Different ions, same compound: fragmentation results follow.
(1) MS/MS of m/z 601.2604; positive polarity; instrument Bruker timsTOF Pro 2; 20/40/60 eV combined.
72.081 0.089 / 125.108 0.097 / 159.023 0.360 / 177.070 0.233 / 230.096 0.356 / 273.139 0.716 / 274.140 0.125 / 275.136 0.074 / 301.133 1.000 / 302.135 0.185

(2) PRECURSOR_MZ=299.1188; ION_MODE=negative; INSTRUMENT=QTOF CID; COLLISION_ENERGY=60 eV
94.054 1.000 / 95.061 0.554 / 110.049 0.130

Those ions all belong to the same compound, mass 300.1266 from 601.2604 as [2M+H]+, 300.1261 from 299.1188 as [M-H]-.
1. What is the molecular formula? C12H20N4O3S
2. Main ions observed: from the [M-H]- precursor, 110.049 C5H6N2O-, 95.061 C5H7N2-, 94.054 C5H6N2-
3. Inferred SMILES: CCC1C(=O)NCCCN1S(=O)(=O)c1c(C)n[nH]c1C
